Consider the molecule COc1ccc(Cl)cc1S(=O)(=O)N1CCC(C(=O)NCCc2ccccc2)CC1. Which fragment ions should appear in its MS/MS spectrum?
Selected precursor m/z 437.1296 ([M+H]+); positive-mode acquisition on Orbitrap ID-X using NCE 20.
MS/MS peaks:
major [> 30 %] at m/z 122.096	288.046	316.041	437.131.
moderate [5–30 %] at m/z 105.070	233.999	295.112.
minor [≤ 5 %] at m/z 126.054	315.987.
